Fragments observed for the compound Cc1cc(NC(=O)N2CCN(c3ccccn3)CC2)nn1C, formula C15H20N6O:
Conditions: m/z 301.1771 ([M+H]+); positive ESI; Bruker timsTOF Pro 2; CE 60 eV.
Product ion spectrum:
78.0348(46), 94.0654(14), 95.0611(12), 110.0719(44), 119.0618(13),
121.0771(76), 122.0363(10), 138.0671(100)
